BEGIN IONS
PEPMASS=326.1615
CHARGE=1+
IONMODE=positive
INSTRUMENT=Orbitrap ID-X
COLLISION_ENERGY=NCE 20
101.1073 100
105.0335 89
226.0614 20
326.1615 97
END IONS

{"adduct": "[M+H]+", "neutral_mass": "325.1539", "formula": "C17H19N5O2", "fragments": "105.0335 C7H5O+, 101.1073 C5H13N2+", "diagnostic_ions": "105.0335 = benzoyl", "rdbe": "11", "groups": "amide, benzene ring", "smiles": "Nc1nccnc1C(=O)N1CCCN(C(=O)c2ccccc2)CC1"}
